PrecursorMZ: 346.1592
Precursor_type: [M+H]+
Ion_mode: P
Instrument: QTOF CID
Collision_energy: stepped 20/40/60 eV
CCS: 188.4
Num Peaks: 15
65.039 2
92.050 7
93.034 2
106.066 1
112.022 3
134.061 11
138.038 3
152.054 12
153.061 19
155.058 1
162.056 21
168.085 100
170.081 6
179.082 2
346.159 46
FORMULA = C18H23N3O2S
SMILES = CC(=O)Nc1cccc(C(=O)NCCc2nc(C(C)(C)C)cs2)c1
